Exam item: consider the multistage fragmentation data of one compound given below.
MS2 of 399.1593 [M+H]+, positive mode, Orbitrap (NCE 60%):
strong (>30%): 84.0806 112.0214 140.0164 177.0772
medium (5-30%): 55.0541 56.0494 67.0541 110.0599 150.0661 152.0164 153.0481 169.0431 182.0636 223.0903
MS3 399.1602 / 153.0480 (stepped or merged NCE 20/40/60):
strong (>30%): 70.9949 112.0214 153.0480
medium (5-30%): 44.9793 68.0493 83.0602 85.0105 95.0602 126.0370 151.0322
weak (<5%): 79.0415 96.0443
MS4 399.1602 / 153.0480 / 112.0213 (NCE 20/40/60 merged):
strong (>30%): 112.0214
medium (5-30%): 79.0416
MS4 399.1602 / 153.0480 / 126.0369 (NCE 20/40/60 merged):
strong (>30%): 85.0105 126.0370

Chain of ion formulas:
C19H23N6O2S+, minus C12H14N4O2 gives C7H9N2S+, minus C2H3N gives C5H6NS+
C19H23N6O2S+, minus C12H14N4O2 gives C7H9N2S+, minus CHN gives C6H8NS+
Formula	C19H22N6O2S
Smiles	Cc1ncc(CC(=O)N2CCC(Oc3ncc(-c4cnn(C)c4)cn3)CC2)s1
Name	2-(2-methyl-1,3-thiazol-5-yl)-1-(4-{[5-(1-methyl-1H-pyrazol-4-yl)pyrimidin-2-yl]oxy}piperidin-1-yl)ethan-1-one
